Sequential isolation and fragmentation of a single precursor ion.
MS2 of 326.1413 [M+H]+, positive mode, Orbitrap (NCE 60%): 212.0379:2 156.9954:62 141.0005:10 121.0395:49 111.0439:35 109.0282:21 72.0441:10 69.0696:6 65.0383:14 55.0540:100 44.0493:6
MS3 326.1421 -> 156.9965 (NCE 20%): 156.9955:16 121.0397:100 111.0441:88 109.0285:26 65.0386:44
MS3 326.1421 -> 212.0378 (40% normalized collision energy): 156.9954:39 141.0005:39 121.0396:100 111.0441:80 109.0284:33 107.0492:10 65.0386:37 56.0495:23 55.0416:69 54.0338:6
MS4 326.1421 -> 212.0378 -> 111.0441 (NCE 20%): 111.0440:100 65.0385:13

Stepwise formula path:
C16H24NO4S+ -(C10H19NO)-> C6H5O3S+
C16H24NO4S+ -(C7H14O)-> C9H10NO3S+
1. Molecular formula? C16H23NO4S
2. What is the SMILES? CC1CCC(N(C)C(=O)CS(=O)(=O)c2ccc(O)cc2)CC1
3. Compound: 2-(4-hydroxybenzenesulfonyl)-N-methyl-N-(4-methylcyclohexyl)acetamide
